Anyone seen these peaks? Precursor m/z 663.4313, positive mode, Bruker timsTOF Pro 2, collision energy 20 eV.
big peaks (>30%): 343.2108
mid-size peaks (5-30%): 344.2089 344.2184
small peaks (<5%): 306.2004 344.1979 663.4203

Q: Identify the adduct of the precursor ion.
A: [2M+Na]+
Q: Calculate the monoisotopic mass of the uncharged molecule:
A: 320.2212
Q: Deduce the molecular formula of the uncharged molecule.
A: C17H28N4O2
Q: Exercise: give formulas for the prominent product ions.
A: 343.2108 C17H28N4NaO2+
